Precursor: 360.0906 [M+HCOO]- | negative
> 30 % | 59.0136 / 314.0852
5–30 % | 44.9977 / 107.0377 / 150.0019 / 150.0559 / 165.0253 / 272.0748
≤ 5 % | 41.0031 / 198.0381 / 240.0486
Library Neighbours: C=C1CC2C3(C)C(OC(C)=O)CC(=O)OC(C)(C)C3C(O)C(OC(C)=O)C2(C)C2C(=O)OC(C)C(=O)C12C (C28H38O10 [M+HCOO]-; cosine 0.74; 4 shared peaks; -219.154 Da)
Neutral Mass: 315.0929
Formula: C17H17NO3S
Fragments: 314.0852 C17H16NO3S-, 272.0748 C15H14NO2S-, 240.0486 C14H10NOS-, 165.0253 C8H7NOS-, 150.0019 C7H4NOS-, 59.0136 C2H3O2-, 44.9977 CHO2-, 41.0031 C2HO-
Smiles: CC(=O)Nc1ccc(Sc2ccccc2COC(C)=O)cc1
Instrument: Orbitrap ID-X, MSn scans merged into one pseudo-MS2
Collision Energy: merged NCE 15/20/40/60
